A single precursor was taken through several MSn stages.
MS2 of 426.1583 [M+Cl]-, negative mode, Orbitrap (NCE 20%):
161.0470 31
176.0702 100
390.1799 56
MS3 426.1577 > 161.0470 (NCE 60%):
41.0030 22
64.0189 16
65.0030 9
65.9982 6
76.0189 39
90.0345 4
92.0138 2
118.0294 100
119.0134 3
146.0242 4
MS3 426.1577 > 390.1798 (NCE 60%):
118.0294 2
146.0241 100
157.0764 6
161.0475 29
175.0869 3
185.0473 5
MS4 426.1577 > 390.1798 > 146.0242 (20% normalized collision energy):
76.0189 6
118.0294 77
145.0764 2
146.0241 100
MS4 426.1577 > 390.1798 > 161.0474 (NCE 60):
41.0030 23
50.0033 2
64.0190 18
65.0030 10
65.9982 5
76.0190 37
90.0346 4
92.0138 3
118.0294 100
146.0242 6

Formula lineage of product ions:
C23H25ClN3O3- -(ClH)-> C23H24N3O3-
1. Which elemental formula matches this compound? C23H25N3O3
2. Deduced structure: CCC1=Nc2ccccc2N=C(NC(=O)C2CC2)C1c1ccc(OC)c(OC)c1
